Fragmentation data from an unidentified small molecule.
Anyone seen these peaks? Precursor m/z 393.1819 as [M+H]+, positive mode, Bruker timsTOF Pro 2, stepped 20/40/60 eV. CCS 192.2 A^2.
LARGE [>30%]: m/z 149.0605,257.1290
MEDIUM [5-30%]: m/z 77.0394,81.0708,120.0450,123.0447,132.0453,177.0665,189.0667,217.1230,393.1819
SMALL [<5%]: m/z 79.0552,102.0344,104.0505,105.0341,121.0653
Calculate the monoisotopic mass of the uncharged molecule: 392.1736. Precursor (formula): C23H25N2O4+. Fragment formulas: 257.1290 C15H17N2O2+; 217.1230 C14H17O2+; 189.0667 C10H9N2O2+; 177.0665 C9H9N2O2+; 149.0605 C9H9O2+; 132.0453 C8H6NO+; 120.0450 C7H6NO+; 81.0708 C6H9+. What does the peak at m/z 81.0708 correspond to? C6H9+. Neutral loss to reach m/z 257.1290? C8H8O2. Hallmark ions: 77.0394 = phenyl. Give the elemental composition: C23H24N2O4. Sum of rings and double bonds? 13. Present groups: amide, nitrile, benzene ring. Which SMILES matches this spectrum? N#Cc1ccccc1OCC(=O)NCC1(c2ccc3c(c2)OCCO3)CCCC1.
